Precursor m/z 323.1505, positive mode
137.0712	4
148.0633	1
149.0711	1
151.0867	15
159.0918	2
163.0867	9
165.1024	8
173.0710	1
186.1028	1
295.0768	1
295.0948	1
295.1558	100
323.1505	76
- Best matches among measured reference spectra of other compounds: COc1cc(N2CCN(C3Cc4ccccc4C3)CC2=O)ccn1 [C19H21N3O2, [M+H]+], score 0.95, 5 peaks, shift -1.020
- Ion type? [M+H]+
- Neutral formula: C18H18N4O2
- Losses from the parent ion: CO (carbon monoxide) to 295.1558
- Identify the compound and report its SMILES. COc1cc(N2CCN(Cc3cccc(C#N)c3)CC2=O)ccn1
- Instrument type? Orbitrap ID-X
- CE: NCE 20%
